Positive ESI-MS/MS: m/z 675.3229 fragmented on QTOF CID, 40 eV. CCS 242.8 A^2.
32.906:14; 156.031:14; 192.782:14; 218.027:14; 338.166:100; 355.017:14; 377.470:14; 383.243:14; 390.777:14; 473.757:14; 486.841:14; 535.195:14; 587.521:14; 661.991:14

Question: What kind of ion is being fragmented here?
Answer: [2M+H]+
Question: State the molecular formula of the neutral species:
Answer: C20H20FN3O
